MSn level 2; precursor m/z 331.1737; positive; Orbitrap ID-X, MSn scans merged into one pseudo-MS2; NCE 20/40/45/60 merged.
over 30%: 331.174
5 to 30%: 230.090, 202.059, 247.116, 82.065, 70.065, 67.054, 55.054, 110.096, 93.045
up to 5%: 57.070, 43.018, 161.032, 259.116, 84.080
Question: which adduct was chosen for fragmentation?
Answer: [M+H]+
Question: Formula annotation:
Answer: C15H21F3N4O
Question: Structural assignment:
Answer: Cc1nc(NC2CCN(C3CCOCC3)C2)cc(C(F)(F)F)n1
